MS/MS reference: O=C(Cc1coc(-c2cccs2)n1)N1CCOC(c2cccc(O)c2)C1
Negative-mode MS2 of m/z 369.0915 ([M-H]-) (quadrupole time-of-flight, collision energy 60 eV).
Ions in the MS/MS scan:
No.|MZ|Rel. Int. %|ion
1|148.077|12|C9H10NO-
2|135.044|9|C8H7O2-
3|132.046|15|C8H6NO-
4|121.030|100|C7H5O2-
5|119.048|7|C8H7O-
6|107.050|18|C7H7O-
7|106.042|11|C7H6O-
8|82.996|17|C4H3S-
CCS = 186.0
